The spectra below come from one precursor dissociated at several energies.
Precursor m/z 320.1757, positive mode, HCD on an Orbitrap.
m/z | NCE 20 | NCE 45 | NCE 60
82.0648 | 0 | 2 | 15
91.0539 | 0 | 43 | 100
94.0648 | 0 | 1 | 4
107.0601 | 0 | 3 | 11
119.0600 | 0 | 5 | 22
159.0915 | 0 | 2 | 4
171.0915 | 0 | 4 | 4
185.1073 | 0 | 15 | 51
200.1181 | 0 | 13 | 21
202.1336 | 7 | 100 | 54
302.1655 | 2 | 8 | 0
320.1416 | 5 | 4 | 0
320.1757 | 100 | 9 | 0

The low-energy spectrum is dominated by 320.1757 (C20H22N3O+), the high-energy spectrum by 91.0539 (C7H7+).
- Ionized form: [M+H]+
- Composition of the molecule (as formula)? C20H21N3O
- Elucidated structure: C(=O)(Cc1ccccc1)N1CCC(c2nc3ccccc3[nH]2)CC1
